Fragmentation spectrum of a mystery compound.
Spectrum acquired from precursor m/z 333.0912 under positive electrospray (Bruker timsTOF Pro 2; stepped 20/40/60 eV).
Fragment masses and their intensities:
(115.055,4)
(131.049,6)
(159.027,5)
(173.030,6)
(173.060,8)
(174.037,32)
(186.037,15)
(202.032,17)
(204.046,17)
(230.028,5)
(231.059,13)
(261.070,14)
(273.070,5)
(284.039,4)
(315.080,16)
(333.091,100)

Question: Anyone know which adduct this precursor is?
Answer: [M+H]+
Question: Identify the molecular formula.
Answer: C16H16N2O4S
Question: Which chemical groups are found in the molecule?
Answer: carboxylic acid; amide; benzene ring; thiazole
Question: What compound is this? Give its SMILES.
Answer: CNC(=O)c1cnc(C=Cc2cccc(OCCC(=O)O)c2)s1
